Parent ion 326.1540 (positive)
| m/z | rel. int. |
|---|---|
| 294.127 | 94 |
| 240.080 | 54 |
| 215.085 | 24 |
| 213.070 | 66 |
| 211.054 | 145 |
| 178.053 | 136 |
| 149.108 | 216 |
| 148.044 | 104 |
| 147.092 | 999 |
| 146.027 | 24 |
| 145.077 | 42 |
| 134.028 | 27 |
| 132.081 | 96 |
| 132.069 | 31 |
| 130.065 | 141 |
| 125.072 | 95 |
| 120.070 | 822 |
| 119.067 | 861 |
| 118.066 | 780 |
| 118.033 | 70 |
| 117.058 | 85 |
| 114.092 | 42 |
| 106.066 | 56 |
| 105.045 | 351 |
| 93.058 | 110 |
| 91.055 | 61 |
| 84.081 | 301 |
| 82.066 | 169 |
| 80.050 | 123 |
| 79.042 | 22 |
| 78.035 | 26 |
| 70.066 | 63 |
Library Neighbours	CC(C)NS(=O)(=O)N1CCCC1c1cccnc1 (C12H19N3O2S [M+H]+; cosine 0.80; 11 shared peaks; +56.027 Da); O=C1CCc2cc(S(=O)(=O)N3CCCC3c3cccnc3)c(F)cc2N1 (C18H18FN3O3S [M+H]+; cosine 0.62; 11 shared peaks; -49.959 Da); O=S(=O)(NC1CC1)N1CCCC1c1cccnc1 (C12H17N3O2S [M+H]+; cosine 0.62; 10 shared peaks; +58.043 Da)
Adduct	[M+H]+
Formula	C15H23N3O3S
Diagnostic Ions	84.081 = tetrahydropyridinium (piperidine type)
Smiles	COC1CCN(S(=O)(=O)N2CCCC2c2cccnc2)CC1
Name	3-{1-[(4-methoxypiperidin-1-yl)sulfonyl]pyrrolidin-2-yl}pyridine
Instrument	Bruker timsTOF Pro 2
Collision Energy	40 eV
Ccs	178.6
